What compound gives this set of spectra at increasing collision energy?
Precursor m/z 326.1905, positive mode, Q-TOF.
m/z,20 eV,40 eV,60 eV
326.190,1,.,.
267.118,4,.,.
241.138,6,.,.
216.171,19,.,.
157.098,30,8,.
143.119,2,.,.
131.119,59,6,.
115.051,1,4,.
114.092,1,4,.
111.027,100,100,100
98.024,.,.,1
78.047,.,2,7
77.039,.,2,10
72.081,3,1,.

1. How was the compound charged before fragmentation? [M+H]+
2. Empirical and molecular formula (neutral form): C16H27N3O2S
3. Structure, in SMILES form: Cc1ccc(CN(C(=O)NCCC(=O)NC(C)C)C(C)C)s1
